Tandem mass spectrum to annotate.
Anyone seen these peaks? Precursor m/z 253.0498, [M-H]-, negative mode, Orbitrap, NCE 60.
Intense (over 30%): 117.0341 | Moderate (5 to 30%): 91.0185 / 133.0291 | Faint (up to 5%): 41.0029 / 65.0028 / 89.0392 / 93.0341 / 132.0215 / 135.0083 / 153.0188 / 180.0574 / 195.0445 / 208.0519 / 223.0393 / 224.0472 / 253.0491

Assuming [M-H]-, what neutral mass results? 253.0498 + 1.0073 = 254.0571 Da.
How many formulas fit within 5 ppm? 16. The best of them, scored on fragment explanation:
C9H11N4O3P +0.8 ppm, 91%
C13H12F2OS -2.4 ppm, 92%
C15H10O4 -3.3 ppm, 100%
C6H12FN4O4P -3.7 ppm, 100%
Result: C15H10O4 (-3.3 ppm, RDBE 11). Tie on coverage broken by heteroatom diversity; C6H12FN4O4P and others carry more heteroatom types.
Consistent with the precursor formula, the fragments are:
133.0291 C8H5O2-, loss of C7H4O2
117.0341 C8H5O-, loss of C7H4O3
93.0341 C6H5O-, loss of C9H4O3
91.0185 C6H3O-, loss of C9H6O3
Bond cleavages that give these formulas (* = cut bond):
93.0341 *c1ccc(O)cc1
91.0185 *c1ccc(O)cc1
What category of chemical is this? Flavones
Where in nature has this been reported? Glycyrrhiza inflata, Vicia faba, Glycyrrhiza yunnanensis, Glycyrrhiza pallidiflora, among others
Answer: 7,4'-Dihydroxyflavone; C15H10O4; O=c1cc(-c2ccc(O)cc2)oc2cc(O)ccc12
